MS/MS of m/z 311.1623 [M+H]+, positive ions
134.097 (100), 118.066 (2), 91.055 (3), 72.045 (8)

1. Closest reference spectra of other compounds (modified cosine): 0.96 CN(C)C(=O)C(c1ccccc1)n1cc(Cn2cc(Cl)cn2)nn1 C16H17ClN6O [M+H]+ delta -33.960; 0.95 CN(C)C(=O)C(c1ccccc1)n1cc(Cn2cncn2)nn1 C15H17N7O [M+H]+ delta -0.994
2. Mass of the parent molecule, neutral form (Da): 310.1542
3. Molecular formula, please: C16H18N6O
4. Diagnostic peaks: 91.055 = benzyl/tropylium
5. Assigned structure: CN(C)C(=O)C(c1ccccc1)n1cc(Cn2ccnc2)nn1
6. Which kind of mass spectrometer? Bruker timsTOF Pro 2
7. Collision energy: 40 eV
8. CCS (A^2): 178.7
